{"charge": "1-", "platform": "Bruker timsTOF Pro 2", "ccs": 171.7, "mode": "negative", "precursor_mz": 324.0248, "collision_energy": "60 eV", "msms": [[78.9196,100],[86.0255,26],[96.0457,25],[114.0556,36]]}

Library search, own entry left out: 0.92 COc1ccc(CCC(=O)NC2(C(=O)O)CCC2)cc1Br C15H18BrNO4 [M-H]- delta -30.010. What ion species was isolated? [M-H]-. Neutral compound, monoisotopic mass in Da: 325.0314. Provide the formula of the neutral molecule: C14H16BrNO3. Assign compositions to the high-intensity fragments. 114.0556 C5H8NO2-, 96.0457 C5H6NO-, 86.0255 C3H4NO2-, 78.9196 Br-. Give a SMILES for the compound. O=C(CCc1ccccc1Br)NC1(C(=O)O)CCC1. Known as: 1-[3-(2-bromophenyl)propanamido]cyclobutane-1-carboxylic acid.
